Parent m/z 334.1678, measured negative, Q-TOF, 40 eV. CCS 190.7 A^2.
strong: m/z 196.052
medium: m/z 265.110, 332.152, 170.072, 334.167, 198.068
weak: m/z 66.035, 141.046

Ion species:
[M-H]-
Which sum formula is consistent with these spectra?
C19H21N5O
Structure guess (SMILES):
O=C(Nc1cnc(-c2ccccc2)nc1)N1CCC(N2CC=CC2)C1
